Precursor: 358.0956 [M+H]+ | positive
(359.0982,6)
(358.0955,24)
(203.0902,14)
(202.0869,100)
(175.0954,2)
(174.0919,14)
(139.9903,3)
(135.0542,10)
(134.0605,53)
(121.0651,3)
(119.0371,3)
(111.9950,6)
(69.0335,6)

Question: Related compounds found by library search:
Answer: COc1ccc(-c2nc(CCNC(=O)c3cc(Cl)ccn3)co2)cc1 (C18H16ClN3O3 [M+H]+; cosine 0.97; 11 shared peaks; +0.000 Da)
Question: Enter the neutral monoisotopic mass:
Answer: 357.0880
Question: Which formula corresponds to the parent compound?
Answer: C18H16ClN3O3
Question: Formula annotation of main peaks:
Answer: 202.0869 C12H12NO2+, 174.0919 C11H12NO+, 135.0542 C7H7N2O+, 134.0605 C8H8NO+, 111.9950 C5H3ClN+
Question: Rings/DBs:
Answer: 12
Question: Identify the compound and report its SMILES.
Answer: COc1ccc(-c2nc(CCNC(=O)c3ccc(Cl)cn3)co2)cc1
Question: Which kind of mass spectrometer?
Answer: Bruker timsTOF Pro 2
Question: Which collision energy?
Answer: stepped 20/40/60 eV
Question: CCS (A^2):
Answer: 183.6
